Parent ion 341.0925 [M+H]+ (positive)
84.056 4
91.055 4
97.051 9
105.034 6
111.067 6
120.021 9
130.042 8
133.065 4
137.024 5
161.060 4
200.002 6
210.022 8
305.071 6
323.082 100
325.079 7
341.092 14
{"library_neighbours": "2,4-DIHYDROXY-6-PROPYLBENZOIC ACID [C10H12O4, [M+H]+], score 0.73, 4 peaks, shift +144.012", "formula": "C13H16N4O5S", "fragments": "323.082 C13H15N4O4S+, 305.071 C13H13N4O3S+, 210.022 C9H8NO3S+, 111.067 C4H7N4+, 97.051 C3H5N4+", "smiles": "OC(=O)c1cc(S(=O)(=O)NCc2cnnn2C)ccc1OCC", "name": "2-ethoxy-5-{[(1-methyl-1H-1,2,3-triazol-5-yl)methyl]sulfamoyl}benzoic acid", "instrument": "Bruker timsTOF Pro 2", "collision_energy": "stepped 20/40/60 eV", "ccs": "171.0"}
